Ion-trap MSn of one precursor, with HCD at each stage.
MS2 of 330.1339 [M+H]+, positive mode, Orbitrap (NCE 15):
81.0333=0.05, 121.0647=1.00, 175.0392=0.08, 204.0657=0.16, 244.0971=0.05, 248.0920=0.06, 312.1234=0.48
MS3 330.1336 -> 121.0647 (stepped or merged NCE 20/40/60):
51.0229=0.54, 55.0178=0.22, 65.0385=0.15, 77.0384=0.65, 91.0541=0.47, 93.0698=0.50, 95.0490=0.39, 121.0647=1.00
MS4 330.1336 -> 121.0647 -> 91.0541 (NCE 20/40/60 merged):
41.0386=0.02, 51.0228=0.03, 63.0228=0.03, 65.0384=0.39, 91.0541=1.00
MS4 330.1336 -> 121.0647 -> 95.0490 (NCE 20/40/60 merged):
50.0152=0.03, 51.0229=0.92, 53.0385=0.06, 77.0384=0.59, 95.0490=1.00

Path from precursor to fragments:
C18H20NO5+ -(C10H11NO4)-> C8H9O+ -(CH2O)-> C7H7+
C18H20NO5+ -(C10H11NO4)-> C8H9O+ -(C2H2)-> C6H7O+
1. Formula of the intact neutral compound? C18H19NO5
2. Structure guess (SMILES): COc1cccc2cc(C(=O)NCC(C)(O)Cc3ccco3)oc12
